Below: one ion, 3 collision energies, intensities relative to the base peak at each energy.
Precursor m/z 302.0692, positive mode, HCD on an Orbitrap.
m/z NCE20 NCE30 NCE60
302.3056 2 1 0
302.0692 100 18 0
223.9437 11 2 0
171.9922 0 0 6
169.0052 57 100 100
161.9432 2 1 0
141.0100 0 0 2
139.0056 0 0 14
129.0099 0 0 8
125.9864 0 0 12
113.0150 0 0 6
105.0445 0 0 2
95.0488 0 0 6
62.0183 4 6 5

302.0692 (C15H13ClN3O2+) is most intense at low collision energy but is overtaken by 169.0052 (C8H6ClO2+) at high collision energy.
Adduct: [M+H]+
Fragments: 169.0052 C8H6ClO2+
Formula: C15H12ClN3O2
Smiles: COc1ccc(Cl)cc1C(=O)Nc1nc2ccccc2[nH]1
